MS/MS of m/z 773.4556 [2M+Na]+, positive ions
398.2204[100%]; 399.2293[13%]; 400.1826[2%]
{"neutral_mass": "375.2322", "formula": "C21H30FN3O2", "instrument": "Bruker timsTOF Pro 2", "collision_energy": "20 eV", "ccs": "264.3"}
